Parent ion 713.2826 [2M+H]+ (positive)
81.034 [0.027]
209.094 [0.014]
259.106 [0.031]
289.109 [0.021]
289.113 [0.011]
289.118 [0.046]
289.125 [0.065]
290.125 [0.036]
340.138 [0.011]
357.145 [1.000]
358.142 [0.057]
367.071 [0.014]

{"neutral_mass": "356.1372", "formula": "C19H20N2O5", "fragments": "357.145 C19H21N2O5+, 289.118 C15H17N2O4+", "name": "3-({1-[(furan-2-yl)methyl]-5-oxopyrrolidin-3-yl}formamido)-3-phenylpropanoic acid", "smiles": "O=C(O)CC(NC(=O)C1CC(=O)N(Cc2ccco2)C1)c1ccccc1", "instrument": "Bruker timsTOF Pro 2", "collision_energy": "20 eV", "ccs": "270.4"}
